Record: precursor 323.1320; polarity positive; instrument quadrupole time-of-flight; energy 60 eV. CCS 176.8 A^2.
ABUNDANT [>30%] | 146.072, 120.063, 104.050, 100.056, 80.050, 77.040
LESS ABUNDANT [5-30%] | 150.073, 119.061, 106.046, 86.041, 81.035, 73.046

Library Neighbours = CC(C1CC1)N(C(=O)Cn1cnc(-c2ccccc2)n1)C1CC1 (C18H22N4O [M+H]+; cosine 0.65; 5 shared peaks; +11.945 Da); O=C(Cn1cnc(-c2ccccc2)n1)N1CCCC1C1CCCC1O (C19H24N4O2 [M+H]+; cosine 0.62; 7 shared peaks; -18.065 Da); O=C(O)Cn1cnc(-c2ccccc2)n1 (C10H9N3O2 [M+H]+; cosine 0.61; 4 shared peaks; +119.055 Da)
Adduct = [M+H]+
Neutral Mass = 322.1241
Candidate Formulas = C15H16F2N4O2 (+1.8 ppm), C17H22O4S (+2.6 ppm), C12H22F4O3S (+6.7 ppm), C17H23ClN2S (-7.2 ppm), C10H19FN6O3S (+7.4 ppm); 50 CHNOPSFCl formulas within 10 ppm
Formula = C15H16F2N4O2
Fragments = 150.073 C6H10F2NO+; 120.063 C5H8F2N+; 104.050 C4H7FNO+; 100.056 C5H7FN+; 73.046 C4H6F+
Groups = amide; alcohol; benzene ring; pyrrolidine
Smiles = O=C(Cn1cnc(-c2ccccc2)n1)N1CC(F)(F)CC1CO
